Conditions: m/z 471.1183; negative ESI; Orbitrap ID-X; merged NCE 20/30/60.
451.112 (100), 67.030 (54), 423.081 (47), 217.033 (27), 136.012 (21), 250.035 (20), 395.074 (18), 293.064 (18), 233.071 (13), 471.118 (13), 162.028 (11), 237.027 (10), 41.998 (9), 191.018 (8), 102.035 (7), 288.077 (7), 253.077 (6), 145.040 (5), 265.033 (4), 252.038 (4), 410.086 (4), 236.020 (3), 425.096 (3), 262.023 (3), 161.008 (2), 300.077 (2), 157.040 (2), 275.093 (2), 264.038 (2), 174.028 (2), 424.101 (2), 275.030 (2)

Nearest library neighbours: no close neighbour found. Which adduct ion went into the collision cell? [M-H]-. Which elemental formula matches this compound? C22H16F4N6O2. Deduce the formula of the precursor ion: C22H15F4N6O2-. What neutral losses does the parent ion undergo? FH (hydrogen fluoride) to 451.112. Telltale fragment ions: 41.998 = cyanate. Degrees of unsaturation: 16. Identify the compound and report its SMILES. O=C(c1cc(Cc2n[nH]c(=O)c3ccccc23)ccc1F)N1CCn2nc(C(F)(F)F)nc2C1. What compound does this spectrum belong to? Fluzoparib.
